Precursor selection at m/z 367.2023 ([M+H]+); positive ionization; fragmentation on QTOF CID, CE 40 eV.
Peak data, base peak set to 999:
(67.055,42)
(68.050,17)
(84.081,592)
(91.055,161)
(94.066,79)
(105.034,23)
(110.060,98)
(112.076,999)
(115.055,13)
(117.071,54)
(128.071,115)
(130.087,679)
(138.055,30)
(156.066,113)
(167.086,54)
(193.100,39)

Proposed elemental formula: C22H26N2O3
Structural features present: carboxylic acid, urea, benzene ring, piperidine
SMILES: C(=O)(NCCC(c1ccccc1)c1ccccc1)N1CCC(C(=O)O)CC1
